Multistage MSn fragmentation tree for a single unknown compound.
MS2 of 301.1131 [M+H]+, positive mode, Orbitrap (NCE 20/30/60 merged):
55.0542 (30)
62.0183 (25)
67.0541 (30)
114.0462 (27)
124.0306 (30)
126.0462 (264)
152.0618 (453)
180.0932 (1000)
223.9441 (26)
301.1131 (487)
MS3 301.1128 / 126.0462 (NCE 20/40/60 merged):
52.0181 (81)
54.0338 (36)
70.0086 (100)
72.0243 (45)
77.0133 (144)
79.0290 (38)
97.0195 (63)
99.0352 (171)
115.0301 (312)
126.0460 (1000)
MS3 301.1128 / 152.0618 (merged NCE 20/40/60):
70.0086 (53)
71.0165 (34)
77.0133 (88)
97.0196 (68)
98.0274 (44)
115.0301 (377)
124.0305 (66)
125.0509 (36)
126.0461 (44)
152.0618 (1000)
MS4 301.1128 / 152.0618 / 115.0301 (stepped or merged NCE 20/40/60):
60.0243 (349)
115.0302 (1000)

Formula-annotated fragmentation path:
C12H18FN4O2S+, minus C7H13NO2S gives C5H5FN3+
C12H18FN4O2S+, minus C5H11NO2S gives C7H7FN3+
1. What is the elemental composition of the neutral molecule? C12H17FN4O2S
2. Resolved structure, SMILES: c1(F)cnc(N2CCCC(NS(=O)(=O)C3CC3)C2)nc1
3. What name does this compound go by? N-[1-(5-fluoropyrimidin-2-yl)piperidin-3-yl]cyclopropanesulfonamide
